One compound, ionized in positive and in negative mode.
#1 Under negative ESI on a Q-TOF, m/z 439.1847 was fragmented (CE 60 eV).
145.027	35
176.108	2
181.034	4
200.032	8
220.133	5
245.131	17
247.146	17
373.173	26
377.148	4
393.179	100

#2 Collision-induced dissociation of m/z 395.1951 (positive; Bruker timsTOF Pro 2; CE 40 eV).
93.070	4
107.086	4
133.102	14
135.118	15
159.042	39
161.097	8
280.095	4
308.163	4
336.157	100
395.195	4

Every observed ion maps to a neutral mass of 394.1865 from 439.1847 as [M+HCOO]-, 394.1878 from 395.1951 as [M+H]+.
Identify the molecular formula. C21H25F3N2O2. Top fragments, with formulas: from the [M+H]+ precursor, 336.157 C19H21F3NO+, 308.163 C20H22NO2+, 280.095 C15H13F3NO+, 159.042 C8H6F3+, 93.070 C7H9+. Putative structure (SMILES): CC(=O)NC12CC3CC(C1)CC(C(=O)NCc1cccc(C(F)(F)F)c1)(C3)C2.
